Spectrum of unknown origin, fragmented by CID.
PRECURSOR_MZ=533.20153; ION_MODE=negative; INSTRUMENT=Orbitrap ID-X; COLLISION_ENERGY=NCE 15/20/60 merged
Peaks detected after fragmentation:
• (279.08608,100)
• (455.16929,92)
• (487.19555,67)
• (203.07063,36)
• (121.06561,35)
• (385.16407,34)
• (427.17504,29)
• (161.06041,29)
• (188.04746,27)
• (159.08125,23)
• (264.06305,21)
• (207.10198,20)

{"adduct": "[M+HCOO]-", "formula": "C26H32O9", "name": "Terretonin", "smiles": "C12=C(O)C(=O)C3(C)C4C(=O)OC(C)(C(=O)OC)C(=O)C4(C)C(=C)CC3(O)C1(C)CCC(=O)C2(C)C", "main_genus": "Aspergillus"}
